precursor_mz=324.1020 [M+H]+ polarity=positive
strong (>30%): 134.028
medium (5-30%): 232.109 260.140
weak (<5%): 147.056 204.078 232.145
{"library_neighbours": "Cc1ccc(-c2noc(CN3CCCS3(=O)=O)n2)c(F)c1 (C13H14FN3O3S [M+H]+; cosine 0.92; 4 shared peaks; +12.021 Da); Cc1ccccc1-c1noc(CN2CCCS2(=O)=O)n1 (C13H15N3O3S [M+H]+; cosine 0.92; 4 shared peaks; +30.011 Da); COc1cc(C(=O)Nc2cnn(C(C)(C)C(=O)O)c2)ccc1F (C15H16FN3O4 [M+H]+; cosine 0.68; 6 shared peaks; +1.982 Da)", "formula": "C14H17N3O4S", "precursor_ion": "C14H18N3O4S+", "smiles": "CCOc1ccccc1-c1noc(CN2CCCS2(=O)=O)n1", "instrument": "Bruker timsTOF Pro 2", "collision_energy": "20/40/60 eV combined", "ccs": "168.0"}
